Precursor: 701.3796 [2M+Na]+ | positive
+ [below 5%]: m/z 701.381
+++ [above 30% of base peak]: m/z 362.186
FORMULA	C20H25N3O2
INSTRUMENT	Bruker timsTOF Pro 2
COLLISION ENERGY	20/40/60 eV combined
CCS	266.0
